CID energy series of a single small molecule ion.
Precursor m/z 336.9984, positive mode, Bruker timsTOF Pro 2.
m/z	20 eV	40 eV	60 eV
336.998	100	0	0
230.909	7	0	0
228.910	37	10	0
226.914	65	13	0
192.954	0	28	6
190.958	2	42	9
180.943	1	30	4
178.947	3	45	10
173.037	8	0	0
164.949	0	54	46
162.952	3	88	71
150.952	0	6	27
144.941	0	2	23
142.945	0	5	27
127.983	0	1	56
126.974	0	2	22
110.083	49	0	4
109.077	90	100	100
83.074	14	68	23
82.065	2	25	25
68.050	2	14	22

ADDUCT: [M+H]+
FRAGMENTS: 226.914 C6H2Cl2FO2S+, 162.952 C6H2Cl2F+, 142.945 C6HCl2+, 126.974 C6HClF+, 110.083 C6H10N2+, 83.074 C5H9N+, 82.065 C5H8N+, 68.050 C4H6N+
FORMULA: C12H11Cl2FN2O2S
NAME: 1-(2,4-dichloro-3-fluorobenzenesulfonyl)piperidine-4-carbonitrile
SMILES: N#CC1CCN(S(=O)(=O)c2ccc(Cl)c(F)c2Cl)CC1
